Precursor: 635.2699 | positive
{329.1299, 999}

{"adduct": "[2M+Na]+", "formula": "C16H22N2O2S", "instrument": "Bruker timsTOF Pro 2", "collision_energy": "stepped 20/40/60 eV", "ccs": "247.3"}
